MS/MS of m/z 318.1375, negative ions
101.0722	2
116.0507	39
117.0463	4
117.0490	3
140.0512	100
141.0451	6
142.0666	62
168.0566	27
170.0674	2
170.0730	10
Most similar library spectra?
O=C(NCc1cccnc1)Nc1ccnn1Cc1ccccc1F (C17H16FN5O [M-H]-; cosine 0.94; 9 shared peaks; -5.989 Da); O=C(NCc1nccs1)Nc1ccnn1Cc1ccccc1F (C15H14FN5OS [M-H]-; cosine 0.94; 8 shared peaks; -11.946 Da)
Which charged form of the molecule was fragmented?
[M-H]-
Molecular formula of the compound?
C15H18FN5O2
Precursor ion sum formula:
C15H17FN5O2-
Groups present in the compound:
amide; urea; benzene ring; pyrazole; aryl fluoride
Structure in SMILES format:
CC(=O)NCCNC(=O)Nc1ccnn1Cc1ccccc1F
Compound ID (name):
N-{2-[({1-[(2-fluorophenyl)methyl]-1H-pyrazol-5-yl}carbamoyl)amino]ethyl}acetamide
Instrument:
Bruker timsTOF Pro 2
Energy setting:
60 eV
Collision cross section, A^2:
177.8
